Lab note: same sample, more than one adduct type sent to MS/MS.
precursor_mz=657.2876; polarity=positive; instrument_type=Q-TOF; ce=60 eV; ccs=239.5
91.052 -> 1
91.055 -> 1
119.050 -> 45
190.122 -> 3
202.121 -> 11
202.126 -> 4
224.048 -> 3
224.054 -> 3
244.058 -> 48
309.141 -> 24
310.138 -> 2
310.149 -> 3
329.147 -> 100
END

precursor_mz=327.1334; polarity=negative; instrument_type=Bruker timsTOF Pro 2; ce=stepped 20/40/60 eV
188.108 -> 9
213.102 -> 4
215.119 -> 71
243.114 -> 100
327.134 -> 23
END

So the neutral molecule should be 328.1402 from 657.2876 as [2M+H]+, 328.1407 from 327.1334 as [M-H]-.
- Anyone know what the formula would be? C16H19F3N2O2
- Peak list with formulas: from the [2M+H]+ precursor, 329.147 C16H20F3N2O2+, 309.141 C16H19F2N2O2+, 244.058 C11H9F3NO2+, 119.050 C8H7O+
- Which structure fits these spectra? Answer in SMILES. O=C(CC(F)(F)F)NCc1cccc(C(=O)N2CCCCC2)c1
